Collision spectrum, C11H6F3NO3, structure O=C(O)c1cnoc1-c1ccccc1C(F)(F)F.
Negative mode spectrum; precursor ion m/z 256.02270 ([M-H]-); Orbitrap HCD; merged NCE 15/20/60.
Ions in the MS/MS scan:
212.03184/100, 65.99808/24, 185.02135/13, 124.01884/9, 145.00906/8, 170.02394/7, 172.01979/6, 137.02037/5, 117.01427/5, 190.03033/5, 192.02605/4, 256.02223/4
